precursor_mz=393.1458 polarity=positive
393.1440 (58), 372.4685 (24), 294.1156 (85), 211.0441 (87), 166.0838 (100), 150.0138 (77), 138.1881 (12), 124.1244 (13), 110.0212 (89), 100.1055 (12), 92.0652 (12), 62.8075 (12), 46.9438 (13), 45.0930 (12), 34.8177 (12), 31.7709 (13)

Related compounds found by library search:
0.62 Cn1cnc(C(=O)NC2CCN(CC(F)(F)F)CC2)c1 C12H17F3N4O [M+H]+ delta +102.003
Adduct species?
[M+H]+
Formula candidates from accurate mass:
C25H19F3O (-0.7 ppm), C17H23F3N2O3S (+1.0 ppm), C12H18F6N6O2 (-2.6 ppm), C14H25Cl2F3N4O (+7.1 ppm); 150 CHNOPSFCl formulas within 10 ppm
Assigned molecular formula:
C17H23F3N2O3S
Unsaturation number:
6
Proposed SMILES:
FC(F)(F)CN1CCCC(NC(=O)c2ccc(CC)c(S(C)(=O)=O)c2)C1
MS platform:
Bruker timsTOF Pro 2
Collision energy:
stepped 20/40/60 eV
Collision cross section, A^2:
248.3
